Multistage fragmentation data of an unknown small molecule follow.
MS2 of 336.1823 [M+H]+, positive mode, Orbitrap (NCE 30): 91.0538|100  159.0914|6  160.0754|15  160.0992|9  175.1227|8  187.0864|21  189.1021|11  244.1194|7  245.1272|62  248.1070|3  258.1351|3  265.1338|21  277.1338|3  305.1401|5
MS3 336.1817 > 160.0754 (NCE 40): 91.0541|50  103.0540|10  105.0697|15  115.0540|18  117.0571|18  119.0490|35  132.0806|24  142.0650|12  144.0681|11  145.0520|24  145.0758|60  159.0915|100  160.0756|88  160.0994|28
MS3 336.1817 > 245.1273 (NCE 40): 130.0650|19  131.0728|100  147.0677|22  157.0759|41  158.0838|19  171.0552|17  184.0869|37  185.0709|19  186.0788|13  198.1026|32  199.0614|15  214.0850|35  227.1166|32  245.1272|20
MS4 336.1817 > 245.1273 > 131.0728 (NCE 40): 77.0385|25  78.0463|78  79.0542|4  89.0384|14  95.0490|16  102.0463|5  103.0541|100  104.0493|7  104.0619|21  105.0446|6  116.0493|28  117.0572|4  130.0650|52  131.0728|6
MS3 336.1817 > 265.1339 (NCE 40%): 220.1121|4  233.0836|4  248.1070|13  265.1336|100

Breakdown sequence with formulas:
C19H22N5O+ -(C7H7)-> C12H15N5O+ -(C3H6N4O)-> C9H9N+
FORMULA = C19H21N5O
SMILES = Cc1ccc(Nc2n[nH]nc2C(=O)N(C)Cc2ccccc2)cc1C
